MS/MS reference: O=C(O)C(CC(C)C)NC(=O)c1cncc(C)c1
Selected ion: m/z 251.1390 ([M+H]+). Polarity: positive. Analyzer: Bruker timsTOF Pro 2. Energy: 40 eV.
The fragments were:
70.0648[11];92.0497[32];93.0573[100];94.0647[48];107.0729[8];120.0448[26];120.0686[20];121.0761[12];122.0605[74];137.0712[55];148.0637[67];149.0713[92];161.0715[28];163.0871[18];178.1223[8];205.1340[72]
